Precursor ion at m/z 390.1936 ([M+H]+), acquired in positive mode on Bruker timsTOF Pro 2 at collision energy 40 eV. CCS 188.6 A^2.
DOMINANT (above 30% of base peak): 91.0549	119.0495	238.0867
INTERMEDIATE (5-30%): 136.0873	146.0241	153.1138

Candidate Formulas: C22H23N5O2 (+3.0 ppm), C15H33Cl2N3O4 (+3.9 ppm), C19H27N5O2S (-5.7 ppm), C11H29ClFN9OS (-6.4 ppm), C14H30F2N3O5P (-7.2 ppm); 79 CHNOPSFCl formulas within 10 ppm
Formula: C22H23N5O2
Groups: amide, benzene ring
Smiles: c1ccc(C(=O)Nc2ccccc2C(=O)NC2CCc3nc(C)nn3C2)cc1C
